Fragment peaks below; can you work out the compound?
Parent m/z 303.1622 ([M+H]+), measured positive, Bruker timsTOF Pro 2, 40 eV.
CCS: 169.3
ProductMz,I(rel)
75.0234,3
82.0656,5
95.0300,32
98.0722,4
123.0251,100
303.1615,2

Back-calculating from [M+H]+, 303.1622 - 1.0073 yields a neutral mass of 302.1549 Da.
A 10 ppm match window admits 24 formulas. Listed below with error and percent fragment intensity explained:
C13H20F2N4O2 -1.7 ppm, 100%
C16H19FN4O +2.1 ppm, 100%
C14H24FN2O2P -3.4 ppm, 100%
In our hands C16H19FN4O and C13H20F2N4O2 covered the product ions equally; we went with C16H19FN4O (+2.1 ppm, RDBE 9).
Can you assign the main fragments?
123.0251 C7H4FO+, loss of C9H16N4
98.0722 C4H8N3+, loss of C12H12FNO
95.0300 C6H4F+, loss of C10H16N4O
82.0656 C5H8N+, loss of C11H12FN3O
Product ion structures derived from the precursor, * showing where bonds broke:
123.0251 *C(=O)c1cccc(F)c1
98.0722 *c1nncn1CC
95.0300 *c1cccc(F)c1
82.0656 *C1CCN(*)CC1
Match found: C16H19FN4O / CCn1cnnc1C1CCN(C(=O)c2cccc(F)c2)CC1
